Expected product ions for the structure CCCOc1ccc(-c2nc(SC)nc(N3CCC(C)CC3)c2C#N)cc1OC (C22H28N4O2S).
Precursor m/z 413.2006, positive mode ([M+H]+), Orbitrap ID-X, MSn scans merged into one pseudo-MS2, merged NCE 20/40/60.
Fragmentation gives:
55.0540	7	C4H7+
56.0494	14	C3H6N+
98.0962	24	C6H12N+
258.0326	5
274.0530	4
281.0614	3
286.0523	5
289.0752	3
299.0595	3	C14H11N4O2S+
301.0752	25	C14H13N4O2S+
339.1268	3	C18H19N4OS+
355.1218	14	C18H19N4O2S+
356.1296	12	C18H20N4O2S+
369.1375	13	C19H21N4O2S+
371.1533	10	C19H23N4O2S+
413.2003	100	C22H29N4O2S+
